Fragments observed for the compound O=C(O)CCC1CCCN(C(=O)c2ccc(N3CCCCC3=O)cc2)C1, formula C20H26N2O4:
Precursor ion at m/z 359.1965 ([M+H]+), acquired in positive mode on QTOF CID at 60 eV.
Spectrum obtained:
121.029;100 202.087;82 82.065;22 174.092;17 158.060;13 93.034;13 131.074;4 130.065;4 95.085;3 146.097;3 118.065;3 91.055;3
Ion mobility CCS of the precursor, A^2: 183.6
